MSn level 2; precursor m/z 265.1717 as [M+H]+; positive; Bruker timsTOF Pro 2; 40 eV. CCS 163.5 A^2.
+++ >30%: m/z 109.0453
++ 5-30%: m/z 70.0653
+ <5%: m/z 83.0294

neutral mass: 264.1638
candidate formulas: C17H25Cl (-0.2 ppm), C15H21FN2O (+2.4 ppm), C13H26FO2P (-3.9 ppm), C10H24N4O2S (+9.2 ppm); 9 CHNOPSFCl formulas within 10 ppm
formula: C15H21FN2O
smiles: c1(CN(CC)C(=O)CC2(N)CCC2)cccc(F)c1
